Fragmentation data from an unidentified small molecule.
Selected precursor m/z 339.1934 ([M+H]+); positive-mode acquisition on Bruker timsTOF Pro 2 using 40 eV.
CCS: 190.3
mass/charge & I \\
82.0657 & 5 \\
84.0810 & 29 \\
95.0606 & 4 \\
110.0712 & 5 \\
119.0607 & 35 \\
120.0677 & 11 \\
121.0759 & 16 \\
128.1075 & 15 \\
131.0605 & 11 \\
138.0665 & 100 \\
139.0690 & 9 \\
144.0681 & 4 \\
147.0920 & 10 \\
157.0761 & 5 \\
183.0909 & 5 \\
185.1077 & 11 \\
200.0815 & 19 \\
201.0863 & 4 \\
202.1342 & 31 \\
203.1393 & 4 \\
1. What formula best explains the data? C18H22N6O
2. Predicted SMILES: Cc1n[nH]c(C)c1NC(=O)N1CCC(c2c[nH]c3ncccc23)CC1
